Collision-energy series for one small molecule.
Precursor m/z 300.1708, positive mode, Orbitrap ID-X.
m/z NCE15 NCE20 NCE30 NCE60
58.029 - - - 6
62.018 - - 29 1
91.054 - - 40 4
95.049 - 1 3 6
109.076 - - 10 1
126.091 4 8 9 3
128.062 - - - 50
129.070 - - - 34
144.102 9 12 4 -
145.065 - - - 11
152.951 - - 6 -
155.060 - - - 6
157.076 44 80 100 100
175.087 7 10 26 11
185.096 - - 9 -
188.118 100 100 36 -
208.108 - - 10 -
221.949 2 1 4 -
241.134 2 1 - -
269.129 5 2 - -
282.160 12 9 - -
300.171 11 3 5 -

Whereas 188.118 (C11H14N3+) is the most intense fragment under gentle conditions, 157.076 (C10H9N2+) prevails under harsh ones.
adduct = [M+H]+
fragments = 282.160 C17H20N3O+; 188.118 C11H14N3+; 157.076 C10H9N2+; 144.102 C7H14NO2+
formula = C17H21N3O2
smiles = CN(Cc1cc(-c2ccccc2)n[nH]1)C(=O)C1(O)CCCC1
